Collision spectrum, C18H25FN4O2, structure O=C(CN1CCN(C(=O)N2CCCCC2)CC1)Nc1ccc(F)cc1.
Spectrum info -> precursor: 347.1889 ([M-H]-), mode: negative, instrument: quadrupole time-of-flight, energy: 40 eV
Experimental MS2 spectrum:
82.030|151 <C4H4NO->
82.032|49
108.044|34 <C6H6NO->
110.040|999 <C6H5FN->
134.044|47 <C8H5FN->
149.053|27 <C8H6FN2->
153.104|55
179.081|29
193.079|132 <C10H10FN2O->
207.093|92
219.094|188 <C12H12FN2O->
347.193|102 <C18H24FN4O2->
Collision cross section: 192.5
